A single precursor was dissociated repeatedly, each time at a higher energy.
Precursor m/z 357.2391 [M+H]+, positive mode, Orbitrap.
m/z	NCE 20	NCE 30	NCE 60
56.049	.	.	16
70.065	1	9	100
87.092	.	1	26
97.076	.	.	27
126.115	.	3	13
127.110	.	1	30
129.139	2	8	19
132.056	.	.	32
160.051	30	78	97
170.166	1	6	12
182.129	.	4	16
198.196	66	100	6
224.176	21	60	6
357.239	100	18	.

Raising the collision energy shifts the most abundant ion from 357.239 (C19H29N6O+) to 70.065 (C4H8N+).
{"fragments": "224.176 C12H22N3O+; 198.196 C11H24N3+; 182.129 C9H16N3O+; 170.166 C9H20N3+; 160.051 C8H6N3O+; 132.056 C7H6N3+; 129.139 C7H17N2+; 127.110 C6H13N3+", "formula": "C19H28N6O", "smiles": "CC(C)N1CCN(C2CCN(C(=O)Nc3cnn4ccccc34)C2)CC1"}
